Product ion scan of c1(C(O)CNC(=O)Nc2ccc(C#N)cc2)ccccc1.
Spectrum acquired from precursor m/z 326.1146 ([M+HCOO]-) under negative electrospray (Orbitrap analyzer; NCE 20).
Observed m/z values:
117.0461 100
162.0565 39
280.1106 7
